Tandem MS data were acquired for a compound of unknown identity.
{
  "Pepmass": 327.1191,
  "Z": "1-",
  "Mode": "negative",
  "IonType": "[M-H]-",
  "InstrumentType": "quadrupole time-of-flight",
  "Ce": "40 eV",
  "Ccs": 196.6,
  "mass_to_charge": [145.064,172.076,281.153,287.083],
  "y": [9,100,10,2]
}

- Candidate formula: C13H15F3N6O
- How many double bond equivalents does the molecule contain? 8
- Predicted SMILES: Cc1nn(CC(F)(F)F)cc1C(=O)Nc1nnc(C)n1C1CC1
